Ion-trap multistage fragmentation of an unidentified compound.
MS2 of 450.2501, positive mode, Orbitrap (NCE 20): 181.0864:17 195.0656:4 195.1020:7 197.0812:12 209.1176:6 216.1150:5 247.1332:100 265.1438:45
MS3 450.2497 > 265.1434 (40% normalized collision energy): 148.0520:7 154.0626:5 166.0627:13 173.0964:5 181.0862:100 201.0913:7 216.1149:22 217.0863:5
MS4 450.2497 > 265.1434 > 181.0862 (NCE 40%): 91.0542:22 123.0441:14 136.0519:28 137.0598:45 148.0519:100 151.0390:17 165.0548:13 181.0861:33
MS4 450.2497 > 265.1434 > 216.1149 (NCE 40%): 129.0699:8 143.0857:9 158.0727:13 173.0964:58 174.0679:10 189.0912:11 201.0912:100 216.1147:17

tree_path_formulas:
C24H36NO7+ -(C9H15NO3)-> C15H21O4+ -(C5H8O)-> C10H13O3+
C24H36NO7+ -(C9H15NO3)-> C15H21O4+ -(CH5O2)-> C14H16O2+
Adduct	[M+NH4]+
Formula	C24H32O7
Np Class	Shikimates and Phenylpropanoids > Lignans > Furanoid lignans
Smiles	COc1cc(C2OC(c3cc(OC)c(OC)c(OC)c3)C(C)C2C)cc(OC)c1OC
Name	(2R,3R,4R,5R)-3,4-dimethyl-2,5-bis(3,4,5-trimethoxyphenyl)oxolane
